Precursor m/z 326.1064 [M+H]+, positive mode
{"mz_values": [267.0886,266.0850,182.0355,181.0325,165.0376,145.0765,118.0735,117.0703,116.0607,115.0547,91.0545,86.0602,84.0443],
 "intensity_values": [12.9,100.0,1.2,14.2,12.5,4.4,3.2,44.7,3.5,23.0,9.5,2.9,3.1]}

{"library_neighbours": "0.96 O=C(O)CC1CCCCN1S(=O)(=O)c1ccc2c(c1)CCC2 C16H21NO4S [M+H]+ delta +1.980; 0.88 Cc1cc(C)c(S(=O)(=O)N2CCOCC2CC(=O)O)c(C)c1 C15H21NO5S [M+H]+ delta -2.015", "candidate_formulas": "C16H21ClNO2P (-2.2 ppm), C15H19NO5S (+2.2 ppm), C17H16N3O2P (+3.4 ppm), C12H18ClF2N3O3 (-4.2 ppm), C11H10F3N9 (-6.2 ppm); 57 CHNOPSFCl formulas within 10 ppm", "formula": "C15H19NO5S", "neutral_losses": "C2H4O2 (acetic acid) to 266.0850", "name": "2-[4-(2,3-dihydro-1H-indene-5-sulfonyl)morpholin-3-yl]acetic acid", "smiles": "O=C(O)CC1COCCN1S(=O)(=O)c1ccc2c(c1)CCC2", "instrument": "Bruker timsTOF Pro 2", "collision_energy": "20/40/60 eV combined"}
